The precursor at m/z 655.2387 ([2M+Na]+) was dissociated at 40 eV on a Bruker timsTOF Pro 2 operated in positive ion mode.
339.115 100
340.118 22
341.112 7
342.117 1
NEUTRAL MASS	316.1245
FORMULA	C17H20N2O2S
PRECURSOR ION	C34H40N4NaO4S2+
